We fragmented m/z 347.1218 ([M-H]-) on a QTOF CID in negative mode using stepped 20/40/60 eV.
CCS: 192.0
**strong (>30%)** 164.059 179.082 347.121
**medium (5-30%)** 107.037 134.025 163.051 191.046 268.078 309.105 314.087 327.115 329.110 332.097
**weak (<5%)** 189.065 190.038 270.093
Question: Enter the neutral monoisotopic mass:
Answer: 348.1285
Question: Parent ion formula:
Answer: C18H17F2N2O3-
Question: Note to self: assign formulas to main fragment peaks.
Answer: 329.110 C18H15F2N2O2-, 191.046 C9H7N2O3-, 179.082 C9H11N2O2-, 164.059 C8H8N2O2-, 163.051 C8H7N2O2-
Question: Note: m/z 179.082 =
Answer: C9H11N2O2-
Question: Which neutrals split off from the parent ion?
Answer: H2O (water) to 329.110
Question: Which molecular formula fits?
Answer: C18H18F2N2O3
Question: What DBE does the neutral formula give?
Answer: 10
Question: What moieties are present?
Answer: amide; methoxy; benzene ring; aryl fluoride
Question: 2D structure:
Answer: CNC(=O)c1cc(OC)ccc1NC(=O)CCc1cc(F)ccc1F
Question: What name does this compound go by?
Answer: 2-[3-(2,5-difluorophenyl)propanamido]-5-methoxy-N-methylbenzamide
